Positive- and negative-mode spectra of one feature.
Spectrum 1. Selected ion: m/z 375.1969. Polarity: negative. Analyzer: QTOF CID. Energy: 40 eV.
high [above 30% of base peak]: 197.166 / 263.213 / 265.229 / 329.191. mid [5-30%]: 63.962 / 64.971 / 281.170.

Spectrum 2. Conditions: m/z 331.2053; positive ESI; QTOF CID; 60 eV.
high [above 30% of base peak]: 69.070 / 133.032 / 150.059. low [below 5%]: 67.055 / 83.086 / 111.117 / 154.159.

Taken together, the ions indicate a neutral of 330.1987 from 375.1969 as [M+HCOO]-, 330.1980 from 331.2053 as [M+H]+.
What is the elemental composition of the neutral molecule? C16H30N2O3S. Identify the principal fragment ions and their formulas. from the [M+H]+ precursor, 154.159 C10H20N+; 150.059 C5H12NO2S+; 133.032 C5H9O2S+; 111.117 C8H15+; 69.070 C5H9+. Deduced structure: CC(NC1CC(C)(C)CC1C)C(=O)NCC1CCS(=O)(=O)C1.
